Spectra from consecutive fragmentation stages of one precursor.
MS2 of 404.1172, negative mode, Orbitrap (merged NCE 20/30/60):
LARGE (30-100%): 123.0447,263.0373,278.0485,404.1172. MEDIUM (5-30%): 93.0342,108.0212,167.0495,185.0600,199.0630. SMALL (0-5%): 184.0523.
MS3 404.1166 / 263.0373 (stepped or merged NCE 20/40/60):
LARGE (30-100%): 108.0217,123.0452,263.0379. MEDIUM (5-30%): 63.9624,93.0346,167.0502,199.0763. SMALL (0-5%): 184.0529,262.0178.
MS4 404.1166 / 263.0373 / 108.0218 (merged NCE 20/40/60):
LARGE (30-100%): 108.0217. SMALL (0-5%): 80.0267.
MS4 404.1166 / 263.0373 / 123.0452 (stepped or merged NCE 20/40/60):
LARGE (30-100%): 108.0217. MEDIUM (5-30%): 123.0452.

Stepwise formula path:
C20H22NO6S-, minus C7H11NO2 gives C13H11O4S-, minus C7H7O2S gives C6H4O2-
C20H22NO6S-, minus C7H11NO2 gives C13H11O4S-, minus C6H4O2S gives C7H7O2-
ADDUCT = [M-H]-
FORMULA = C20H23NO6S
SMILES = c1cc(Oc2ccccc2OC)ccc1S(=O)(=O)NC1(C(=O)O)CCCCC1
